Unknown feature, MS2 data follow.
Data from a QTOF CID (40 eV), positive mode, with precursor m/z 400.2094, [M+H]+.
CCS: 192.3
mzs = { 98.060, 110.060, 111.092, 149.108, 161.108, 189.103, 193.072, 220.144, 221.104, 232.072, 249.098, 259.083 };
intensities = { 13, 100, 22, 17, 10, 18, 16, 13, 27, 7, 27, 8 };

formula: C19H25N7O3
groups: lactam, aniline nitrogen, nitrile, pyrazole, pyrimidine
smiles: Cc1c(C2C(CNc3c(C#N)c(=O)n(C)c(=O)n3C)CC(=O)N2C)c(C)nn1C
